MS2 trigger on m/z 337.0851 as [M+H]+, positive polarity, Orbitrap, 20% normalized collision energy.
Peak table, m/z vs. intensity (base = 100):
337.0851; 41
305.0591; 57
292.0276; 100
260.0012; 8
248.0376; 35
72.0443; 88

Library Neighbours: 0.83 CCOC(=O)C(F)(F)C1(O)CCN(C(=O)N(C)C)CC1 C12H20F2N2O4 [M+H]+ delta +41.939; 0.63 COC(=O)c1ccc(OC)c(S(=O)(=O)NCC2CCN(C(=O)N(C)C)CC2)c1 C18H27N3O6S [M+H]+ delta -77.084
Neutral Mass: 336.0780
Candidate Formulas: C15H16N2O5S (-0.5 ppm), C21H14F2S (-1.8 ppm), C14H14FN4O3P (-2.8 ppm), C9H22Cl2N4O3S (-3.4 ppm); 53 CHNOPSFCl formulas within 5 ppm
Formula: C15H16N2O5S
Precursor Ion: C15H17N2O5S+
Neutral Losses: CH4O (methanol) to 305.0591; C2H7N (dimethylamine or ethylamine) to 292.0276
Smiles: COC(=O)c1c(NC(=O)c2ccco2)sc(C(=O)N(C)C)c1C
Name: methyl 5-[(dimethylamino)carbonyl]-2-(2-furoylamino)-4-methyl-3-thiophenecarboxylate
